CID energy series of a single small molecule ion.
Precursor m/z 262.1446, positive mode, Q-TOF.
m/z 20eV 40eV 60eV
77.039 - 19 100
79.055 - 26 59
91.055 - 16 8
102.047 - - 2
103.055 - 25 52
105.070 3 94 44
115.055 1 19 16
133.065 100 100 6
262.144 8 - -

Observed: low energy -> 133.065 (C9H9O+) base peak; high energy -> 77.039 (C6H5+) base peak.
Precursor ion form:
[M+H]+
Key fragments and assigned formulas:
133.065 C9H9O+; 115.055 C9H7+; 105.070 C8H9+; 103.055 C8H7+; 91.055 C7H7+; 79.055 C6H7+; 77.039 C6H5+
Elemental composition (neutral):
C15H19NO3
Deduced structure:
CCc1ccccc1C(=O)N(CC(=O)O)CC1CC1
